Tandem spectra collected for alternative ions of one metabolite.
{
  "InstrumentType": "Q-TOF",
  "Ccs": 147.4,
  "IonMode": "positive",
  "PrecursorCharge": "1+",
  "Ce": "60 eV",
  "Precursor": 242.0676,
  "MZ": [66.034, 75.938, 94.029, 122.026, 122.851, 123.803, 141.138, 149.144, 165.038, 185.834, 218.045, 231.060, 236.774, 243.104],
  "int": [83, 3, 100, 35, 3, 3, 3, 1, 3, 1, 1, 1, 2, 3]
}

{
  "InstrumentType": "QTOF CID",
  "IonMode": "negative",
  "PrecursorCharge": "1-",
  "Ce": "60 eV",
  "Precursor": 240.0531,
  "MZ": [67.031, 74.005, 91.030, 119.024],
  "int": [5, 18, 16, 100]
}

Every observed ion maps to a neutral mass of 241.0603 from 242.0676 as [M+H]+, 241.0604 from 240.0531 as [M-H]-.
- Empirical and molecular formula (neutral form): C11H7N5O2
- Interpreted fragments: from the [M+H]+ precursor, 94.029 C5H4NO+; 66.034 C4H4N+
- Any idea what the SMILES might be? Oc1ncccc1-c1nc(-c2cnccn2)no1
